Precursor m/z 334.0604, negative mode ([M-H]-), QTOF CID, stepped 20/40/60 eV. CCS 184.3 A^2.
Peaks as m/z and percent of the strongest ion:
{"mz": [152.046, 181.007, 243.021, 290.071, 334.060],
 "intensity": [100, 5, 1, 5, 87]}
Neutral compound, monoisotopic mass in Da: 335.0673
Formula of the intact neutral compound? C15H14ClN3O4
Molecular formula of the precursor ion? C15H13ClN3O4-
Putative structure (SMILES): COc1ccc(C(=O)NC(CC(=O)O)c2cccc(Cl)c2)nn1
